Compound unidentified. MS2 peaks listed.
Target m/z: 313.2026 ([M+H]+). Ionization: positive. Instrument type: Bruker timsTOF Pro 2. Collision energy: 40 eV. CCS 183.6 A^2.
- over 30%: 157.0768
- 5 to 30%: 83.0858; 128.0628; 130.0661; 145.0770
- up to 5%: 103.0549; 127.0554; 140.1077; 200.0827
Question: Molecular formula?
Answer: C18H24N4O
Question: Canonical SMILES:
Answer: CN(C(=O)NCc1ccc(-n2cccn2)cc1)C1CCCCC1
Question: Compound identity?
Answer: 3-cyclohexyl-3-methyl-1-{[4-(1H-pyrazol-1-yl)phenyl]methyl}urea
